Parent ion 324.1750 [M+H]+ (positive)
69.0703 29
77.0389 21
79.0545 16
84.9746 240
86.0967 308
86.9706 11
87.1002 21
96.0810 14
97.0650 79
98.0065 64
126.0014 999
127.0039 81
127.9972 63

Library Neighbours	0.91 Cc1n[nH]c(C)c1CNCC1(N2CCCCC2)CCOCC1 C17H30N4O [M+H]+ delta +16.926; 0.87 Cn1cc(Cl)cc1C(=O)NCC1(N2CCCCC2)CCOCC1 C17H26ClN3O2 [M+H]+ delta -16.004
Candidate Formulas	C24H21N (+1.0 ppm), C11H20F3N7O (-1.3 ppm), C16H25N3O2S (+3.0 ppm); 28 CHNOPSFCl formulas within 10 ppm
Formula	C16H25N3O2S
Smiles	Cc1nscc1C(=O)NCC1(N2CCCCC2)CCOCC1
Name	3-methyl-N-{[4-(piperidin-1-yl)oxan-4-yl]methyl}-1,2-thiazole-4-carboxamide
Instrument	Bruker timsTOF Pro 2
Collision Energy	60 eV
Ccs	175.6
